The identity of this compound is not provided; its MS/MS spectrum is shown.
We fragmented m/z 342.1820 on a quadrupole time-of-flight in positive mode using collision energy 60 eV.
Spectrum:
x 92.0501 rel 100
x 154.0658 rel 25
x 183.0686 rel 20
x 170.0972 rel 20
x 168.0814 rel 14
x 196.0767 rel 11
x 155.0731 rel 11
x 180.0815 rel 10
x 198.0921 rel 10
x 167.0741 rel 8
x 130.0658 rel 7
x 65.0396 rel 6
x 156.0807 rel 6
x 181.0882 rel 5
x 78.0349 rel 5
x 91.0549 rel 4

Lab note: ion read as [M+H]+, so M = 342.1820 - 1.0073 = 341.1747 Da.
A 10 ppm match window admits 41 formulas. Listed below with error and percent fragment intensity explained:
C19H23N3O3 +2.3 ppm, 87%
C17H20FN7 -5.0 ppm, 76%
C12H20FN9O2 +6.8 ppm, 74%
C14H21F2N7O -8.3 ppm, 64%
C24H23NO -9.5 ppm, 87%
Equal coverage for C19H23N3O3 and C24H23NO in the MS/MS; the formula we report is C19H23N3O3 (+2.3 ppm, RDBE 10).
Reading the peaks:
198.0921 C13H12NO+, loss of C6H12N2O2
196.0767 C13H10NO+, loss of C6H14N2O2
183.0686 C12H9NO+, loss of C7H15N2O2
180.0815 C13H10N+, loss of C6H14N2O3
170.0972 C12H12N+, loss of C7H12N2O3
168.0814 C12H10N+, loss of C7H14N2O3
155.0731 C11H9N+, loss of C8H15N2O3
154.0658 C11H8N+, loss of C8H16N2O3
92.0501 C6H6N+, loss of C13H18N2O3
We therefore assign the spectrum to COC1CC(C(N)=O)N(Cc2ccccc2OCc2ccccn2)C1, a compound of formula C19H23N3O3.
